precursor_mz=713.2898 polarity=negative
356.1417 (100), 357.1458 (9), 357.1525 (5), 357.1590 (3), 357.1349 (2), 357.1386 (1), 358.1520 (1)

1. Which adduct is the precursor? [2M-H]-
2. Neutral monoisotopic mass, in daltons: 357.1489
3. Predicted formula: C19H20FN3O3
4. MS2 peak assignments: 356.1417 C19H19FN3O3-
5. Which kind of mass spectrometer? Bruker timsTOF Pro 2
6. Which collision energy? 20 eV
7. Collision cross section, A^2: 266.1
